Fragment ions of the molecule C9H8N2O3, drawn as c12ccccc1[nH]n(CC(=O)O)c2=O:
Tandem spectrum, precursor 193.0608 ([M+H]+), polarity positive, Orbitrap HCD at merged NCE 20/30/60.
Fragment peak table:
65.0382 52
92.0252 212
92.0490 115
119.0362 199
119.0599 137 C7H7N2+
137.0467 273
147.0550 999 C8H7N2O+
193.0607 222 C9H9N2O3+
